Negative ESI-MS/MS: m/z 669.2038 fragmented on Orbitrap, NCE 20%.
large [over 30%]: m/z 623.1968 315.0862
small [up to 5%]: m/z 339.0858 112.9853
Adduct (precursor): [M+HCOO]-
Anyone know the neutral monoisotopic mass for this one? 624.2054
Predicted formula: C29H36O15
Assigned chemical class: Flavonoid glycosides
Structural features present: ketone, phenol, alcohol, methoxy, glycoside, benzene ring
Tentative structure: COc1ccc(C=CC(=O)c2c(O)cc(OC3OC(COC4OC(C)C(O)C(O)C4O)C(O)C(O)C3O)cc2OC)cc1O
Compound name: Hesperidin methylchalcone
